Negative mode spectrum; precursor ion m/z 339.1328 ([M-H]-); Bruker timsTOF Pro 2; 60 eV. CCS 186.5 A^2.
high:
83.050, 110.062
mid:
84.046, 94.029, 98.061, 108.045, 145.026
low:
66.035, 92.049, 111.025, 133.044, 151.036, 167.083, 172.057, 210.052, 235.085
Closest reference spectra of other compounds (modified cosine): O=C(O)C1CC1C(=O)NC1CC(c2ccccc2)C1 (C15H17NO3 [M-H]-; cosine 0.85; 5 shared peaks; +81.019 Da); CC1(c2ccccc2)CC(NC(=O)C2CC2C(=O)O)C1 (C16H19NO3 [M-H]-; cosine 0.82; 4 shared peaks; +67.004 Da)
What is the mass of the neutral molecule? 340.1399
Possible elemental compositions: C17H19F3N2O2 (+0.6 ppm), C11H21FN4O7 (+1.9 ppm), C12H22F6N2S (-2.1 ppm), C14H21ClN6O2 (-4.0 ppm), C16H24ClF3O2 (-4.8 ppm); 61 CHNOPSFCl formulas within 10 ppm
Formula: C17H19F3N2O2
The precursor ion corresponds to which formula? C17H18F3N2O2-
What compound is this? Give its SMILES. CNC(=O)C1(C(=O)NC2CC(c3ccc(C(F)(F)F)cc3)C2)CC1
